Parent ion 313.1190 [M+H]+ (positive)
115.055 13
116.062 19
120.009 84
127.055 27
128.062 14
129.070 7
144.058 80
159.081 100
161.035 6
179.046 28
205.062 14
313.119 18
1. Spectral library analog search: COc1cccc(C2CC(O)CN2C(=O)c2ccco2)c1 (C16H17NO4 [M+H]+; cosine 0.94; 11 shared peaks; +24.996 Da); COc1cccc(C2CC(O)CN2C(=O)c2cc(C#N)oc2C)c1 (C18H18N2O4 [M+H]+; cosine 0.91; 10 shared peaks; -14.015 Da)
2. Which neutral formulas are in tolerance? C17H16N2O4 (+2.3 ppm), C15H21O5P (-3.0 ppm), C15H13FN6O (-5.7 ppm), C13H22ClFO5 (-7.2 ppm), C12H22F2N2OS2 (-7.8 ppm); 52 CHNOPSFCl formulas within 10 ppm
3. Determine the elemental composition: C17H16N2O4
4. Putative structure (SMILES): COc1cccc(C2CC(O)CN2C(=O)c2ccc(C#N)o2)c1
5. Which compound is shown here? 5-[4-hydroxy-2-(3-methoxyphenyl)pyrrolidine-1-carbonyl]furan-2-carbonitrile
6. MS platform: Bruker timsTOF Pro 2
7. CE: 20/40/60 eV combined
8. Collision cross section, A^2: 175.0
